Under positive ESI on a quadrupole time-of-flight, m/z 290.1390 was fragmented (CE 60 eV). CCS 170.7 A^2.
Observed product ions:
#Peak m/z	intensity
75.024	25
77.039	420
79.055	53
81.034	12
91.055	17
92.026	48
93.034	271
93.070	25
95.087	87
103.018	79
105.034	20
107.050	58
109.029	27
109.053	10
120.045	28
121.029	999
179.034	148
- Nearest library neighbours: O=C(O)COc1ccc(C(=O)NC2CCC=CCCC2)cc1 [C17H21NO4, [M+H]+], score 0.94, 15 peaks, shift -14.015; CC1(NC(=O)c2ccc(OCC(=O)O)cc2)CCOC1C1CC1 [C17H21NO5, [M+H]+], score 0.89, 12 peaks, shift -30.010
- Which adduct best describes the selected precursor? [M+H]+
- State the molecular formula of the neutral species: C16H19NO4
- Assign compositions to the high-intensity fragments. 179.034 C9H7O4+; 121.029 C7H5O2+; 107.050 C7H7O+; 103.018 C7H3O+; 95.087 C7H11+; 93.034 C6H5O+; 79.055 C6H7+; 77.039 C6H5+
- Compute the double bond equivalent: 8
- Enter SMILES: C1=CCCC(C)(NC(=O)c2ccc(OCC(=O)O)cc2)C1
- Which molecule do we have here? 2-{4-[(1-methylcyclohex-3-en-1-yl)carbamoyl]phenoxy}acetic acid
